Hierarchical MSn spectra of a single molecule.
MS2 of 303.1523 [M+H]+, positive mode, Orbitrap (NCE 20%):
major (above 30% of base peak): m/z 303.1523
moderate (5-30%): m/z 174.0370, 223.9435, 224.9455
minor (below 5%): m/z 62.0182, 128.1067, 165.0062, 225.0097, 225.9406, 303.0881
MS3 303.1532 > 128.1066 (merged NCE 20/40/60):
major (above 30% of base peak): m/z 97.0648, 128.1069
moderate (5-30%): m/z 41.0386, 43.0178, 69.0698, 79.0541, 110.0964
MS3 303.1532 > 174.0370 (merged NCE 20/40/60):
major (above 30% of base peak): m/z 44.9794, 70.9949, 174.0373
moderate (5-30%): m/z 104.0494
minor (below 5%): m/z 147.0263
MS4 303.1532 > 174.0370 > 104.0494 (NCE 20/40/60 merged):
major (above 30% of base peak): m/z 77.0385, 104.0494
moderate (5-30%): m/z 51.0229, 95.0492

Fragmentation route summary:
C17H23N2OS+ -(C10H9NS)-> C7H14NO+
C17H23N2OS+ -(C7H15NO)-> C10H8NS+
- Formula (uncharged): C17H22N2OS
- SMILES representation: CN(Cc1csc(-c2ccccc2)n1)CC1CCCCO1
